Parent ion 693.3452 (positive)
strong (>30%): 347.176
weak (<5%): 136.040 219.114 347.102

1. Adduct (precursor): [2M+H]+
2. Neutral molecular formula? C22H22N2O2
3. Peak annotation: 347.176 C22H23N2O2+; 136.040 C7H6NO2+
4. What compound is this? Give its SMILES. Cn1ccc(C(=O)N2CCC(c3cccc4ccccc34)CC2)cc1=O
5. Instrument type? Bruker timsTOF Pro 2
6. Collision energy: 20/40/60 eV combined
7. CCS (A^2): 262.0
